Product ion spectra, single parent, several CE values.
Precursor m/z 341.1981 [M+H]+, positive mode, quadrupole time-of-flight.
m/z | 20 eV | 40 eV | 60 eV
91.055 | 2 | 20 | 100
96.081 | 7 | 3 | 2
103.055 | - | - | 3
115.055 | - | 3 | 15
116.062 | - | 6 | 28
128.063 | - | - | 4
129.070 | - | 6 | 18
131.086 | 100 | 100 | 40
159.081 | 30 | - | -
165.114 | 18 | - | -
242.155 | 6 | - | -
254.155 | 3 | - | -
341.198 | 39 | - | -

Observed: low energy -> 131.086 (C10H11+) base peak; high energy -> 91.055 (C7H7+) base peak.
{"fragments": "165.114 C8H13N4+, 159.081 C11H11O+, 131.086 C10H11+, 129.070 C10H9+, 116.062 C9H8+, 115.055 C9H7+, 91.055 C7H7+", "formula": "C19H24N4O2", "smiles": "n1ccn(CC2(O)CCCN(C(=O)C3(c4ccccc4C)CC3)C2)n1"}
